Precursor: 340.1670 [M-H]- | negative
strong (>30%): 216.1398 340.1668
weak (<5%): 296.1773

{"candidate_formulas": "C19H23N3O3 (+1.0 ppm), C14H24ClN7O (+3.5 ppm), C17H22F3N3O (+8.1 ppm); 42 CHNOPSFCl formulas within 10 ppm", "formula": "C19H23N3O3", "precursor_ion": "C19H22N3O3-", "rdbe": "10", "smiles": "CC1(C)CCC(CC(=O)Nc2ccn(CC(=O)O)n2)c2ccccc21", "instrument": "Bruker timsTOF Pro 2", "collision_energy": "20 eV", "ccs": "186.4"}
